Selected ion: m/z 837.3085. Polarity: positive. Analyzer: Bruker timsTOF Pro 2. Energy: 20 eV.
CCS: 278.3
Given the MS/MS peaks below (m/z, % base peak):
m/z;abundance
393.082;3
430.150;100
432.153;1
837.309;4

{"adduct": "[2M+Na]+", "formula": "C21H21N5O4"}
